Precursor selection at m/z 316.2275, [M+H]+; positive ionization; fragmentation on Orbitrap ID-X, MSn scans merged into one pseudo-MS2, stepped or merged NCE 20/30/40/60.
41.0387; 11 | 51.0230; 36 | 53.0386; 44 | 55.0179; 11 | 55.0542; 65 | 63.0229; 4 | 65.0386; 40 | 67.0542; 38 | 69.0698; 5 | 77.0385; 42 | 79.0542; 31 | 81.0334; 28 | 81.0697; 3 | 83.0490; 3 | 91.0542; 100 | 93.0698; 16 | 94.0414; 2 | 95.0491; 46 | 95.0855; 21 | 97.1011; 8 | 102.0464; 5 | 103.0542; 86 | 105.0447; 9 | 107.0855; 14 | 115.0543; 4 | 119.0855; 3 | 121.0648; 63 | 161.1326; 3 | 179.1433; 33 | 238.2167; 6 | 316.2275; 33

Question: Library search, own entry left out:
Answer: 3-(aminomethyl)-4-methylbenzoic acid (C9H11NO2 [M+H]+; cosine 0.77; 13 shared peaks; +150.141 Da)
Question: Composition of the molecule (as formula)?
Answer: C20H29NO2
Question: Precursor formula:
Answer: C20H30NO2+
Question: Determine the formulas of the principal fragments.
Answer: 121.0648 C8H9O+, 103.0542 C8H7+, 95.0491 C6H7O+, 91.0542 C7H7+, 77.0385 C6H5+, 65.0386 C5H5+, 55.0542 C4H7+, 53.0386 C4H5+
Question: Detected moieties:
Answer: amide; phenol; benzene ring
Question: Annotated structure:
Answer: CCCCCCCC=CC=CC(=O)NCCc1ccc(O)cc1
Question: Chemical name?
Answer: (2E,4E)-N-[2-(4-hydroxyphenyl)ethyl]dodeca-2,4-dienamide
Question: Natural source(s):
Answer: Anacyclus pyrethrum
